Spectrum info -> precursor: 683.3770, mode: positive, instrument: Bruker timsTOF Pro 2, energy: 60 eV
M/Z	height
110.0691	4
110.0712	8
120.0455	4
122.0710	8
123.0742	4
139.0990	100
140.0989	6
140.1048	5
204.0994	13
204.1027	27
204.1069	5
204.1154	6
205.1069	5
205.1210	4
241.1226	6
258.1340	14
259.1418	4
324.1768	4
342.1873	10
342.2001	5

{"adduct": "[2M+H]+", "formula": "C18H23N5O2", "smiles": "CC(C)(C)C(=O)Nc1ccccc1C(=O)NCc1nncn1C1CC1"}
